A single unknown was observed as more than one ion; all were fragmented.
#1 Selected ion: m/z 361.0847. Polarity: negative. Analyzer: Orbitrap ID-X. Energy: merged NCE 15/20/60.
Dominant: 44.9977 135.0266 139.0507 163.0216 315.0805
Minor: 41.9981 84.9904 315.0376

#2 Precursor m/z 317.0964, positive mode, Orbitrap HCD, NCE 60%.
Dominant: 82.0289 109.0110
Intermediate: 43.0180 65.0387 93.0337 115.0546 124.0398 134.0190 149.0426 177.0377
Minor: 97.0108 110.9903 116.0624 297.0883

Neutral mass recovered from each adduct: 316.0865 from 361.0847 as [M+HCOO]-; 316.0891 from 317.0964 as [M+H]+.
MolecularFormula:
C16H16N2O3S
Major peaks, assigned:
from the [M+HCOO]- precursor, 315.0805 C16H15N2O3S-; 163.0216 C9H7OS-; 139.0507 C6H7N2O2-; 135.0266 C8H7S-; 41.9981 CNO-
Report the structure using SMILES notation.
Cc1noc(C)c1C(=O)NCC(c1ccco1)c1cccs1
